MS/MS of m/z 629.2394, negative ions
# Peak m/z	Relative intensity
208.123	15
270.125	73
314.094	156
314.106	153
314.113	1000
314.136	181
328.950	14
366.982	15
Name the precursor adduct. [2M-H]-
What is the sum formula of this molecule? C16H17N3O4
Structure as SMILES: c1(C(=O)N2CCC(c3nc(C)no3)CC2)cccc(C(=O)O)c1
Instrument: Bruker timsTOF Pro 2
Energy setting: 20/40/60 eV combined
CCS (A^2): 249.2
